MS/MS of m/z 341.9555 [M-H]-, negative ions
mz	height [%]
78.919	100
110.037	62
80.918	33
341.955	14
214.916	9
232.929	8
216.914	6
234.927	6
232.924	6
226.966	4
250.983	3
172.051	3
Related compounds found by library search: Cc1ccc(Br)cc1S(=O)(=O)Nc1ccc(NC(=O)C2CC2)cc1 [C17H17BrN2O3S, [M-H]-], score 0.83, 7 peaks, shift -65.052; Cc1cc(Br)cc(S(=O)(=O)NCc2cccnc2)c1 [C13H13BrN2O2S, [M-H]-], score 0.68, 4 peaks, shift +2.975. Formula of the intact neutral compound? C11H10BrN3O3S. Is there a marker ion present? 78.919 = bromide. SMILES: Cc1ccc(Br)cc1S(=O)(=O)Nc1ccc(O)nn1. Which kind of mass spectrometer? Bruker timsTOF Pro 2. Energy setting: 40 eV. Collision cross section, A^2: 162.9.
